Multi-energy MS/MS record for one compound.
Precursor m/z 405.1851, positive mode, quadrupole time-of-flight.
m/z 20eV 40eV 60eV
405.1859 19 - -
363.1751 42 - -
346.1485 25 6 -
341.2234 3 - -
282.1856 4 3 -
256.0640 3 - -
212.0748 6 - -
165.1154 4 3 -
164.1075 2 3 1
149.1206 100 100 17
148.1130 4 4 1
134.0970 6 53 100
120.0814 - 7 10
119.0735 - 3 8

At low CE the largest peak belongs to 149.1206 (C10H15N+); by high CE, 134.0970 (C9H12N+) is largest.
Precursor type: [M+H]+
Q: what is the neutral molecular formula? C21H28N2O4S
Give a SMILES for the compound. C(Cc1ccc(OC)c(S(=O)(=O)Nc2c(CC)cccc2CC)c1)NC(C)=O
